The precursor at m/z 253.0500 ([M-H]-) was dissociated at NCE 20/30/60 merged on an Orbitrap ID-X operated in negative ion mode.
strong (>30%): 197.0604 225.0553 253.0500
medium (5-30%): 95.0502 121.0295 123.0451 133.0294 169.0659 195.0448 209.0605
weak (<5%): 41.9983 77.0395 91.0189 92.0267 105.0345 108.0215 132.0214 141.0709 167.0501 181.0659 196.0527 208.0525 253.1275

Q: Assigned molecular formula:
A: C15H10O4
Q: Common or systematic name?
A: 3,4'-DIHYDROXYFLAVONE
Q: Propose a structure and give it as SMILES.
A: O=c1c(O)c(-c2ccc(O)cc2)oc2ccccc12
